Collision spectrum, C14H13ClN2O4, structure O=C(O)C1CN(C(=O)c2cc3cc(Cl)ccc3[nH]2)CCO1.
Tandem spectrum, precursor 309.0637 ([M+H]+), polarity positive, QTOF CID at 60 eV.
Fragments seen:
123.000	999
150.012	414	C8H5ClN+
178.006	165	C9H5ClNO+
